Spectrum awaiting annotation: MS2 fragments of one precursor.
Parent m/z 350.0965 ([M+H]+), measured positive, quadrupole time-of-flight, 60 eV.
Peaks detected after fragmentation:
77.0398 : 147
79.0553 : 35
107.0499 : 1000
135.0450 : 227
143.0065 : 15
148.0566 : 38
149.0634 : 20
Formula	C18H17ClFNO3
Groups	carboxylic acid, tertiary amine, benzene ring, morpholine, aryl fluoride, aryl chloride
Smiles	O=C(O)c1ccc(CN2CCOC(c3ccc(F)cc3Cl)C2)cc1
